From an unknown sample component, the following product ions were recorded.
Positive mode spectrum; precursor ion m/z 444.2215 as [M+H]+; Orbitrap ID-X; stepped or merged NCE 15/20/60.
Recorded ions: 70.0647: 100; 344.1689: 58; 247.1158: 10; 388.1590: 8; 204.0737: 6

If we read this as [M+H]+, the neutral should be 444.2215 - 1.0073 = 443.2142 Da.
Formula: C20H28F3N5O3, -0.5 ppm, RDBE 8 (one of 56 candidates at 5 ppm).
Observed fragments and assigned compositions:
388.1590 C16H21F3N5O3+, loss of butene (C4H8)
344.1689 C15H21F3N5O+, loss of a Boc group, as isobutene + CO2 (C5H8O2)
247.1158 C10H14F3N4+, loss of C10H15NO3
204.0737 C8H9F3N3+, loss of C12H20N2O3
70.0647 C4H8N+, loss of C16H21F3N4O3; pyrrolinium (proline/pyrrolidine immonium)
The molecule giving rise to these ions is Cc1nc(N2CCN(C(=O)C3CCCN3C(=O)OC(C)(C)C)CC2)cc(C(F)(F)F)n1 (C20H28F3N5O3).
